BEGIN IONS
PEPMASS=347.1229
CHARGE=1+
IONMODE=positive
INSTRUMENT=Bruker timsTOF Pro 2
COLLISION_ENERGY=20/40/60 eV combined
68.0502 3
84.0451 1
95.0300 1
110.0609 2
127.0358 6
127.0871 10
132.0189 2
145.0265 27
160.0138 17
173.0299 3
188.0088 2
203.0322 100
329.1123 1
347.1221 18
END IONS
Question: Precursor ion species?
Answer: [M+H]+
Question: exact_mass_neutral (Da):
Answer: 346.1140
Question: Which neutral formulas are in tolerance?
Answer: C10H15FN8O5 (+2.0 ppm), C15H17F3N2O4 (+4.6 ppm), C10H15F5N6O2 (-5.9 ppm), C15H15FN6O3 (-9.7 ppm); 90 CHNOPSFCl formulas within 10 ppm
Question: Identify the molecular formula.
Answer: C15H17F3N2O4
Question: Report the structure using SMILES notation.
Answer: COc1cc(C(F)(F)F)ccc1C(=O)N1CC(O)C(CC(N)=O)C1
